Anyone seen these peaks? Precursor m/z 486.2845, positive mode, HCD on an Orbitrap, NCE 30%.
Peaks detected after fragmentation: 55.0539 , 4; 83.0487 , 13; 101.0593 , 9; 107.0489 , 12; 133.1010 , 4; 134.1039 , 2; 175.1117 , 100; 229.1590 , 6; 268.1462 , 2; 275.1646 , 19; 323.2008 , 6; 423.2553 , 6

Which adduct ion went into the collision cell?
[M+NH4]+
Formula:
C28H36O6
Title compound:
clinofibrate
Can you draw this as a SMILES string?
CCC(C)(Oc1ccc(C2(c3ccc(OC(C)(CC)C(=O)O)cc3)CCCCC2)cc1)C(=O)O
